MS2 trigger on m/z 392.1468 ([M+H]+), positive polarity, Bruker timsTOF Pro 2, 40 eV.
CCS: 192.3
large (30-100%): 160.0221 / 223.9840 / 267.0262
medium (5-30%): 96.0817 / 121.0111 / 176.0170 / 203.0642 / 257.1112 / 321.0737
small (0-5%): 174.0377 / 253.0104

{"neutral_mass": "391.1388", "precursor_ion": "C19H26N3O2S2+", "fragments": "321.0737 C15H17N2O2S2+, 223.9840 C9H6NO2S2+, 160.0221 C9H6NS+", "neutral_losses": "C4H9N (pyrrolidine) to 321.0737", "formula": "C19H25N3O2S2", "rdbe": "9", "groups": "tertiary amine, sulfonamide, benzene ring, pyrrolidine, thiazole", "smiles": "O=S(=O)(c1csc(-c2ccccc2)n1)N1CCCC(N2CCCC2)CC1"}
